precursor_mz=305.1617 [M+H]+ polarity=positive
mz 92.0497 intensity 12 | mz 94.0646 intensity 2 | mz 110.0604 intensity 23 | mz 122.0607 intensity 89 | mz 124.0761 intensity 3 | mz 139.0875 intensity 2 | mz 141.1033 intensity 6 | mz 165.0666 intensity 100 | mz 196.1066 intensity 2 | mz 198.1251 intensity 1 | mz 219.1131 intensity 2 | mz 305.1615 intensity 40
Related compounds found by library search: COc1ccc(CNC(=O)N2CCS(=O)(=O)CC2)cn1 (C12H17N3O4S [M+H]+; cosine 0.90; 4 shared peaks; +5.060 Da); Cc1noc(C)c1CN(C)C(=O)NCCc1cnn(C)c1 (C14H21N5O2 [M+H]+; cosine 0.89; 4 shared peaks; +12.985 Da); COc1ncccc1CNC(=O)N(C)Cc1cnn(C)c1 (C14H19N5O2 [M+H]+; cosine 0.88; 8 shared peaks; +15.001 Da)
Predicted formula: C15H20N4O3
Key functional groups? methoxy; urea; pyridine
Connectivity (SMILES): COc1ncccc1CNC(=O)N(C)Cc1c(C)noc1C
Which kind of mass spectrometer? Bruker timsTOF Pro 2
Which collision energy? 20 eV
CCS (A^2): 162.2
